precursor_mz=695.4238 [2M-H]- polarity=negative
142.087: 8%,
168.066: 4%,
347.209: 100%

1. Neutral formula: C18H28N4O3
2. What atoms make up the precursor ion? C36H55N8O6-
3. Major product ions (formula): 347.209 C18H27N4O3-; 168.066 C8H10NO3-; 142.087 C7H12NO2-
4. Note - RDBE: 7
5. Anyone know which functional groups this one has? carboxylic acid; urea; pyrazole
6. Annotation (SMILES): CCC(C)n1ncc(NC(=O)NC2CCC(C(=O)O)CC2)c1C1CC1
7. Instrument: Bruker timsTOF Pro 2
8. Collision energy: 40 eV
9. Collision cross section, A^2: 270.6
